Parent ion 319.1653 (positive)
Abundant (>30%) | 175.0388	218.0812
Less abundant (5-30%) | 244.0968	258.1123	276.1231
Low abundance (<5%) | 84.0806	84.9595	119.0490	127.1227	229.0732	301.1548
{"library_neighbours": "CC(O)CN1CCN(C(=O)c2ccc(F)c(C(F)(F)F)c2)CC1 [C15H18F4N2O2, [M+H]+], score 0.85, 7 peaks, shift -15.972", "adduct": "[M+H]+", "formula": "C17H22N2O4", "smiles": "COc1cccc2cc(C(=O)N3CCN(CC(C)O)CC3)oc12", "instrument": "Orbitrap ID-X", "collision_energy": "NCE 45"}
